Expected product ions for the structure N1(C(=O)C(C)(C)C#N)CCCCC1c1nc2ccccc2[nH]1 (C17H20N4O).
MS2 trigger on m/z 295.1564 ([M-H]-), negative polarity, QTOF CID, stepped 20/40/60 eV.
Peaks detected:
strong (>30%): 226.099 [C13H12N3O-] 295.157 [C17H19N4O-]
medium (5-30%): 117.046 [C7H5N2-] 156.069 [C10H8N2-] 183.093 [C12H11N2-] 198.104 [C12H12N3-]
weak (<5%): 143.062 [C9H7N2-] 157.078 [C10H9N2-] 167.061 [C11H7N2-]
Collision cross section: 173.4
